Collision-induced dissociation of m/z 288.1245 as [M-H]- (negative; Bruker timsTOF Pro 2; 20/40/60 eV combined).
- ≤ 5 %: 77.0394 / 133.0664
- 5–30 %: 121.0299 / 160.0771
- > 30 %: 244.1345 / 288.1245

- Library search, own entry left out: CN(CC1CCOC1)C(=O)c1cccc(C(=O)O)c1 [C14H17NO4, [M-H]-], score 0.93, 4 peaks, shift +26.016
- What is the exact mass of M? 289.1314
- Empirical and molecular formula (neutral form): C16H19NO4
- Annotate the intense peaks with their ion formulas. 244.1345 C15H18NO2-; 160.0771 C10H10NO-; 121.0299 C7H5O2-
- In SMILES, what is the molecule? c1ccc(C(=O)N(CC2CCOC2)C2CC2)cc1C(=O)O
- Assigned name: 3-{cyclopropyl[(oxolan-3-yl)methyl]carbamoyl}benzoic acid
